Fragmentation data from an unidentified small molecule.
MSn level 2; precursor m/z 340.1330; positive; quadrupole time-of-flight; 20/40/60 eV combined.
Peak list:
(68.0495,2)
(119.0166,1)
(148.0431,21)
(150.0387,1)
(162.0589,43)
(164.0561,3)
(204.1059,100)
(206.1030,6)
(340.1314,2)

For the [M+H]+ case the neutral comes to 340.1330 - 1.0073 = 339.1257 Da.
Elemental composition C15H21N3O4S (+1.3 ppm, RDBE 7), picked from 58 formulas within 10 ppm.
The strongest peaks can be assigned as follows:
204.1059 C9H18NO2S+, loss of C6H4N2O2
162.0589 C6H12NO2S+, loss of C9H10N2O2
148.0431 C5H10NO2S+, loss of C10H12N2O2
Likely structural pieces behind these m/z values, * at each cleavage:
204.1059 *CN(CCCC)C1CCS(=O)(=O)C1
Note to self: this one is CCCCN(Cc1nc(-c2ccoc2)no1)C1CCS(=O)(=O)C1, C15H21N3O4S.
